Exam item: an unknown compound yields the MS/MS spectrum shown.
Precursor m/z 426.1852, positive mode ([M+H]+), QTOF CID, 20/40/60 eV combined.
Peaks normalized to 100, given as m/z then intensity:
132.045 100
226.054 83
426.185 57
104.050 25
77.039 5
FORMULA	C23H27N3O3S
GROUPS	amide; sulfonamide; benzene ring; indole; piperidine
SMILES	CCS(=O)(=O)NCc1ccc(C(=O)N2CCC(c3cc4ccccc4[nH]3)CC2)cc1
